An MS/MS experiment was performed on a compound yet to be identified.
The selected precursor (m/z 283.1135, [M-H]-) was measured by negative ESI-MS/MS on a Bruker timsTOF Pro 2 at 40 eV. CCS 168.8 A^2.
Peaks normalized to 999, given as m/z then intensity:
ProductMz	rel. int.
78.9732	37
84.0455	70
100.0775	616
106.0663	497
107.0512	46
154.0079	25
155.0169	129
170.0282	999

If [M-H]- is correct, the neutral compound is 283.1135 + 1.0073 = 284.1208 Da.
Mass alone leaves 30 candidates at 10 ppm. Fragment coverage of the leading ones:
C11H14F2N6O +3.7 ppm, 97%
C13H20N2O3S +4.6 ppm, 100%
C7H21N6O2PS +8.3 ppm, 97%
C13H20N2O3S and C11H14F2N6O tie on the fragments. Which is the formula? C13H20N2O3S (+4.6 ppm, RDBE 5).
The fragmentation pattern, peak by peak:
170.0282 C7H8NO2S-, loss of C6H11NO
155.0169 C7H7O2S-, loss of C6H12N2O
100.0775 C5H10NO-, loss of C8H9NO2S
84.0455 C4H6NO-, loss of C9H13NO2S
78.9732 HNO2S-, loss of C13H18NO
Structural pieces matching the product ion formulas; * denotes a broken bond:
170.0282 *NS(=O)(=O)c1ccc(C)cc1
155.0169 *S(=O)(=O)c1ccc(C)cc1
100.0775 *CC(=O)NC(C)C
84.0455 *C(=O)NC(C)C
Match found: C13H20N2O3S / Cc1ccc(S(=O)(=O)NCCC(=O)NC(C)C)cc1
